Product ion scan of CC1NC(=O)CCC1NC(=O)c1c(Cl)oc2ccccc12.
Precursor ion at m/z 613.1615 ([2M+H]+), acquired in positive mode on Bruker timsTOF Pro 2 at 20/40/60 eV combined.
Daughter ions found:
178.9901 333 C9H4ClO2+
307.0843 999 C15H16ClN2O3+
CCS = 223.1
